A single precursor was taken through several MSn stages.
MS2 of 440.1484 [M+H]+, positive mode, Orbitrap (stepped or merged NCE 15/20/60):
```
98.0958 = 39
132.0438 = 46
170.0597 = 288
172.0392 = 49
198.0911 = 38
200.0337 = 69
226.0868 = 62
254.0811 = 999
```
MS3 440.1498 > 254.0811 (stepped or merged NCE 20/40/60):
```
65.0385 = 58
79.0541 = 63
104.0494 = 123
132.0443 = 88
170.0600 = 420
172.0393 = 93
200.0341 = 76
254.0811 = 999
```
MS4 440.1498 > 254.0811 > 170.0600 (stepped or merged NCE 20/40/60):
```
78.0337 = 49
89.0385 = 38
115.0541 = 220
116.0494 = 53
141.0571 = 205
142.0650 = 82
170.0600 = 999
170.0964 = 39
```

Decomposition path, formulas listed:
C27H22NO5+ -(C12H10O2)-> C15H12NO3+ -(C4H4O2)-> C11H8NO+
{"formula": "C27H21NO5", "smiles": "c1ccc(C(=O)OCC(=O)c2cccc3ccccc23)cc1N1C(=O)C2CC=CCC2C1=O", "name": "2-(1-naphthyl)-2-oxoethyl 3-(1,3-dioxo-1,3,3a,4,7,7a-hexahydro-2H-isoindol-2-yl)benzoate"}
